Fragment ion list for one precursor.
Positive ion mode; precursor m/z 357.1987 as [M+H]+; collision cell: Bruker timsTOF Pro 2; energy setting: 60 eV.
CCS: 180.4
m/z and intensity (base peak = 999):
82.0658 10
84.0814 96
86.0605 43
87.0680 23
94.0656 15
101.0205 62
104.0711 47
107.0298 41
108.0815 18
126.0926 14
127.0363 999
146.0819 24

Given [M+H]+, one obtains M = 357.1987 - 1.0073 = 356.1914 Da.
Of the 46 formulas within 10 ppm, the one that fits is C18H26F2N2O3 (+0.8 ppm, RDBE 6).
MS2 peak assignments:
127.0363 C7H5F2+, loss of C11H22N2O3
104.0711 C4H10NO2+, loss of C14H17F2NO
86.0605 C4H8NO+, loss of C14H19F2NO2
84.0814 C5H10N+, loss of C13H17F2NO3
Formula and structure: C18H26F2N2O3; CN(C)C(=O)COCC1CN(Cc2cccc(F)c2F)CC(C)(C)O1
Stereo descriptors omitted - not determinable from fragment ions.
